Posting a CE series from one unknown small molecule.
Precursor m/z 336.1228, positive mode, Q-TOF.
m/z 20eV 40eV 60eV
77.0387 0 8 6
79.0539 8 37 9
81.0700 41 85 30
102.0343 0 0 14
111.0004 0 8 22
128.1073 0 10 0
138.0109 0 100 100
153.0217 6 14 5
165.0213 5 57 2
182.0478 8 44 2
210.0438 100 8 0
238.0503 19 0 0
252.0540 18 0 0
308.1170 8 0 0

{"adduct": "[M+H]+", "fragments": "238.0503 C9H9ClN5O+; 111.0004 C6H4Cl+; 81.0700 C6H9+; 79.0539 C6H7+", "formula": "C15H18ClN5O2", "smiles": "CC1(C)CC(NC(=O)Cn2nnc(-c3ccc(Cl)cc3)n2)CO1"}
